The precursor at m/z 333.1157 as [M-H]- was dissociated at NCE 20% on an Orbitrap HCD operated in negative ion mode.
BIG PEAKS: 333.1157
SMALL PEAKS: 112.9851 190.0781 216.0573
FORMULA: C19H15FN4O
PRECURSOR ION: C19H14FN4O-
SMILES: Cc1c(C#N)cccc1C(=O)Nc1ccc(-n2ccnc2C)c(F)c1
